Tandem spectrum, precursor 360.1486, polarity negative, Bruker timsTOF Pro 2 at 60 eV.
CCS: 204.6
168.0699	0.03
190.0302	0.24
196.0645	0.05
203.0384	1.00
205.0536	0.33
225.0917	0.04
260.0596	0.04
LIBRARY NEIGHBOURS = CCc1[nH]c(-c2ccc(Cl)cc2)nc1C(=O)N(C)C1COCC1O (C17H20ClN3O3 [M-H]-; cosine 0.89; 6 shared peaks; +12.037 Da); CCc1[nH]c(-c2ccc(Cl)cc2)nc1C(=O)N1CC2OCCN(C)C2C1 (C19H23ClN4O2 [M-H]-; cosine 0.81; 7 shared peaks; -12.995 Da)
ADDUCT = [M-H]-
FORMULA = C19H24ClN3O2
FRAGMENTS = 260.0596 C13H11ClN3O-, 205.0536 C11H10ClN2-, 203.0384 C11H8ClN2-
RDBE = 9
SMILES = CCc1[nH]c(-c2ccc(Cl)cc2)nc1C(=O)N1CCC(CO)CC1C
